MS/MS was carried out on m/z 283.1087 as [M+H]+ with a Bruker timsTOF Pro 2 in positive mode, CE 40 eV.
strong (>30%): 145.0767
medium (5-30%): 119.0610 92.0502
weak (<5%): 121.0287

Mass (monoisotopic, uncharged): 282.1004. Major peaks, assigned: 145.0767 C9H9N2+, 119.0610 C7H7N2+. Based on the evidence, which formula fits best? C16H14N2O3. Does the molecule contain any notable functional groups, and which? ester, phenol, benzene ring, pyridine, imidazole. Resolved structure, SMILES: n12cccc(C)c1nc(COC(=O)c1cccc(O)c1)c2.
